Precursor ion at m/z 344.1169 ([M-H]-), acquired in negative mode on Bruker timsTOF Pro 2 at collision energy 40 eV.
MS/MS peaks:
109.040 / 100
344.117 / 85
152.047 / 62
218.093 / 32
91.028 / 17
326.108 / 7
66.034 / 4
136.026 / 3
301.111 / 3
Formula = C18H20ClN3O2
Smiles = CC1(Cc2cccc(Cl)c2)CCCN1C(=O)c1ccc(C(N)=O)[nH]1
